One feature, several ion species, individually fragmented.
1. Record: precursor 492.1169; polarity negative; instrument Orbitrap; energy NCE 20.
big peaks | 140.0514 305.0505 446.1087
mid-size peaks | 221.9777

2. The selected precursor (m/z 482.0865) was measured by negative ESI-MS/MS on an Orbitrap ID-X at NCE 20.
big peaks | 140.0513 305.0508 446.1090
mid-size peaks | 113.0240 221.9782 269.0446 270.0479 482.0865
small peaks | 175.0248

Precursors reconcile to 447.1187 from 492.1169 as [M+HCOO]-, 447.1171 from 482.0865 as [M+Cl]-.
1. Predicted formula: C22H23ClFN3O2S
2. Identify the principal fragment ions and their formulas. from the [M+Cl]- precursor, 446.1090 C22H22ClFN3O2S-, 140.0513 C7H7FNO-
3. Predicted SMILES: CC(C)(C)c1nc(-c2cccc(Cl)c2)c(CNC(=O)Nc2ccc(CO)c(F)c2)s1
